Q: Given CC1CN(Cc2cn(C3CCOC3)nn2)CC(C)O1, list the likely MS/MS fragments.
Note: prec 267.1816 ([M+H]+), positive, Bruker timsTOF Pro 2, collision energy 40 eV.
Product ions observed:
70.066 (8, C4H8N+), 83.061 (12), 93.058 (11, C6H7N+), 94.066 (26, C6H8N+), 98.097 (11, C6H12N+), 108.081 (12, C7H10N+), 110.097 (16, C7H12N+), 128.107 (100, C7H14NO+)
Collision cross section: 167.2
